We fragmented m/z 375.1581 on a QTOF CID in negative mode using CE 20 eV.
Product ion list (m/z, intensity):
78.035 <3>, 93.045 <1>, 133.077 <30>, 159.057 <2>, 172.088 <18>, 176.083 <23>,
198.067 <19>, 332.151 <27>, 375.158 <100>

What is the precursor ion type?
[M-H]-
Monoisotopic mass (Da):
376.1648
Formula, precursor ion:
C20H19N6O2-
Fragment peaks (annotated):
332.151 C19H18N5O-; 198.067 C11H8N3O-; 176.083 C9H10N3O-; 172.088 C10H10N3-; 133.077 C8H9N2-; 78.035 C5H4N-
Suggest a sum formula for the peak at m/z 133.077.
C8H9N2-
Neutral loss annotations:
CHNO (isocyanic acid) to 332.151
So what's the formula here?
C20H20N6O2
rdbe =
14
Substructure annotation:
amide, urea, benzene ring, pyridine, pyrazole
Annotation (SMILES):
CCc1c(C(=O)Nc2ccc3c(c2)N(C(N)=O)CC3)cnn1-c1ccccn1
